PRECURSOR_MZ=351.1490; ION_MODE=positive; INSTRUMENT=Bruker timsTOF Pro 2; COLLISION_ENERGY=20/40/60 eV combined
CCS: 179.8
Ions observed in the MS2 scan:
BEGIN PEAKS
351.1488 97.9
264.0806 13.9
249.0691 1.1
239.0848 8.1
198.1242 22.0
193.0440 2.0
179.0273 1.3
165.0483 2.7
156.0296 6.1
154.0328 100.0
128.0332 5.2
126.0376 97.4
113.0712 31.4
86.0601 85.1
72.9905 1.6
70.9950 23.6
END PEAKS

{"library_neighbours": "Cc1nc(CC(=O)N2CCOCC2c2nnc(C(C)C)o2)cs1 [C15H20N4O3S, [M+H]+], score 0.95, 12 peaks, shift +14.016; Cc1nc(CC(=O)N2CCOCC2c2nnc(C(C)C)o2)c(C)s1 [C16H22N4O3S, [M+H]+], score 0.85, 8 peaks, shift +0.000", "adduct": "[M+H]+", "candidate_formulas": "C12H25ClF2N2O5 (-0.8 ppm), C16H22N4O3S (+1.3 ppm), C21H19FN2O2 (-3.8 ppm), C16H25ClF2N2S (+6.3 ppm); 72 CHNOPSFCl formulas within 10 ppm", "formula": "C16H22N4O3S", "precursor_ion": "C16H23N4O3S+", "smiles": "C1(c2nnc(C(C)C)o2)COCCN1C(=O)Cc1csc(CC)n1"}
